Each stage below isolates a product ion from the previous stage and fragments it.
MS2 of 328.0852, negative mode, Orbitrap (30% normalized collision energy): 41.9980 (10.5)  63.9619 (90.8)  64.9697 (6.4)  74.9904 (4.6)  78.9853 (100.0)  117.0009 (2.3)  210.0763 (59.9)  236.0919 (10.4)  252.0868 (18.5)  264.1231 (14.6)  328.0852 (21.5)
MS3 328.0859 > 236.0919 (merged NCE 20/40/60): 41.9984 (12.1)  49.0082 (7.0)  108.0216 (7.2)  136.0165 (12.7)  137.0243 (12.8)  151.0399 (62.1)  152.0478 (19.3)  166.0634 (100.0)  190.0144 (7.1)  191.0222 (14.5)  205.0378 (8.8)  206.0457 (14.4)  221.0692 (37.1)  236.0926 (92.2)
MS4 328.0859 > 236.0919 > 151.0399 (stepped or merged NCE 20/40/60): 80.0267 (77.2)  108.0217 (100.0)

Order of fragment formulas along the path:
C14H18NO6S- -(C2H4O2S)-> C12H14NO4- -(C4H7NO)-> C8H7O3-
Adduct	[M-H]-
Formula	C14H19NO6S
Smiles	COc1cc(C(=O)NC2CCS(=O)(=O)C2)cc(OC)c1OC
